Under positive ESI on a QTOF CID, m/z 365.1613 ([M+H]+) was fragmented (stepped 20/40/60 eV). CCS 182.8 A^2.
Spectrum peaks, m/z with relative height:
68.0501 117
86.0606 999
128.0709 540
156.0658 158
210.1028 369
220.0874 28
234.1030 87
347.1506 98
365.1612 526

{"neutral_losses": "H2O (water) to 347.1506", "formula": "C20H20N4O3", "groups": "amide, alcohol, benzene ring, pyrrolidine, imidazole", "smiles": "CC(=O)N1CC(O)CC1C(=O)Nc1ccccc1-c1nc2ccccc2[nH]1"}
